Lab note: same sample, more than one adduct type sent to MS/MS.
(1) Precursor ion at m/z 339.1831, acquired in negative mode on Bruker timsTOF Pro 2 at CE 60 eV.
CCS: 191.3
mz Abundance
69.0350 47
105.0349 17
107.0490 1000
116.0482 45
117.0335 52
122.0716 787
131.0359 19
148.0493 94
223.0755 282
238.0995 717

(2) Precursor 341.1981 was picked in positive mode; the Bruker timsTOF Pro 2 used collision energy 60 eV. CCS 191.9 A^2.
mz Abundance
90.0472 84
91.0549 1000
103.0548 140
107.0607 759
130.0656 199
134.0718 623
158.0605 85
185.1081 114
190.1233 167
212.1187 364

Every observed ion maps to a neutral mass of 340.1904 from 339.1831 as [M-H]-; 340.1908 from 341.1981 as [M+H]+.
Which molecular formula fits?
C19H24N4O2
Peak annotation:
from the [M-H]- precursor, 238.0995 C14H12N3O-, 122.0716 C6H8N3-, 117.0335 C8H5O-, 69.0350 C4H5O-
Structure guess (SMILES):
CCc1ncc(NC(=O)C(c2ccccc2)N2CCC(O)CC2)cn1
Compound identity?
N-(2-ethylpyrimidin-5-yl)-2-(4-hydroxypiperidin-1-yl)-2-phenylacetamide
